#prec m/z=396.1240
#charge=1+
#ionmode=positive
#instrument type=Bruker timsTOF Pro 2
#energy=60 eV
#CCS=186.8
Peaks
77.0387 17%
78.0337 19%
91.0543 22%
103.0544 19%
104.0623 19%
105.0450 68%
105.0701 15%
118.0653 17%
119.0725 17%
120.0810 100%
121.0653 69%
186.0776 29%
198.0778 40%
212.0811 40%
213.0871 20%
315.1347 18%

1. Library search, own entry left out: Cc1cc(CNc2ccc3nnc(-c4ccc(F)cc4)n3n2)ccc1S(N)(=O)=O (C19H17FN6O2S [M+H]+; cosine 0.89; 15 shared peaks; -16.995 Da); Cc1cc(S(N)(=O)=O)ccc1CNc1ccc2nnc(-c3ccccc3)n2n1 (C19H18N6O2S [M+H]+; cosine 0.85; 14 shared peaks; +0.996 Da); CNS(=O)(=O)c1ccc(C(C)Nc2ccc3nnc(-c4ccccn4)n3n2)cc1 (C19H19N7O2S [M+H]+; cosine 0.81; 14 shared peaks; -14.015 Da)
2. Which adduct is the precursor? [M+H]+
3. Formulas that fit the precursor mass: C19H23Cl2N3O2 (0.0 ppm), C18H17N7O2S (+0.7 ppm), C14H22F5NO4S (-5.7 ppm); 149 CHNOPSFCl formulas within 10 ppm
4. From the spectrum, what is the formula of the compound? C18H17N7O2S
5. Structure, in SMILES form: Cc1cc(CNc2ccc3nnc(-c4ccccn4)n3n2)ccc1S(N)(=O)=O
6. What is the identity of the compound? 2-methyl-4-({[3-(pyridin-2-yl)-[1,2,4]triazolo[4,3-b]pyridazin-6-yl]amino}methyl)benzene-1-sulfonamide
